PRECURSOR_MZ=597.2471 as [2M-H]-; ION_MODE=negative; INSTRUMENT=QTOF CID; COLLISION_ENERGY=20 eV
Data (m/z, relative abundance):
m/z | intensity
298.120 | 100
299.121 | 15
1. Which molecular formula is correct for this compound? C16H17N3O3
